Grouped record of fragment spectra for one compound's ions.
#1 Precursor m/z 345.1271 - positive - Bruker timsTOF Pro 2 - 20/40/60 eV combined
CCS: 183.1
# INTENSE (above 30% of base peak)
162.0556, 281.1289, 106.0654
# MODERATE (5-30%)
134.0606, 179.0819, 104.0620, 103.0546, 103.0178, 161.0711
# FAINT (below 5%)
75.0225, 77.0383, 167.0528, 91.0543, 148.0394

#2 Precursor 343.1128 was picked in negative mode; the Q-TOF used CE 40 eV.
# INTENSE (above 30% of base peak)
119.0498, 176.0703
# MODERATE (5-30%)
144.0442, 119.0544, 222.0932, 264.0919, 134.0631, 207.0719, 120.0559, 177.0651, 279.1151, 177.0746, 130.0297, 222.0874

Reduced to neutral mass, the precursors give 344.1198 from 345.1271 as [M+H]+, 344.1201 from 343.1128 as [M-H]-.
Formula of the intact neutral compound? C18H20N2O3S. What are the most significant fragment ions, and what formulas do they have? from the [M+H]+ precursor, 281.1289 C17H17N2O2+, 179.0819 C9H11N2O2+, 162.0556 C9H8NO2+, 134.0606 C8H8NO+, 106.0654 C7H8N+. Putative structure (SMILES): C(C(NC(=O)c1cccc(C(=O)NC)c1)c1ccccc1)S(C)=O.
